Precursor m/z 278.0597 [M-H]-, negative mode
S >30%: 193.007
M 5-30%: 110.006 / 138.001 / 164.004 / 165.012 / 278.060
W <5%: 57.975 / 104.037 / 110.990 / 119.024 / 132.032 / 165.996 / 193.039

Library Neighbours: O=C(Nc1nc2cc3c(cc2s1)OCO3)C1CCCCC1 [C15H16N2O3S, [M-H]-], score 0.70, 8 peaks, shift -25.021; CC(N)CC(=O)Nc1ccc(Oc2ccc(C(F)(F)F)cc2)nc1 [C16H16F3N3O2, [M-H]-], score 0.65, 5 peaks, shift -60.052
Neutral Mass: 279.0678
Candidate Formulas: C6H16Cl2FN5O2 (+1.7 ppm), C7H13F4N3O2S (+1.8 ppm), C14H14ClNO3 (+2.7 ppm), C12H13N3O3S (-2.8 ppm); 19 CHNOPSFCl formulas within 5 ppm
Formula: C12H13N3O3S
Fragments: 193.007 C8H5N2O2S-, 165.012 C7H5N2OS-, 164.004 C7H4N2OS-, 138.001 C6H4NOS-
Smiles: CC(C)NC(=O)Nc1nc2cc3c(cc2s1)OCO3
Instrument: Orbitrap ID-X
Collision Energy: merged NCE 20/30/60
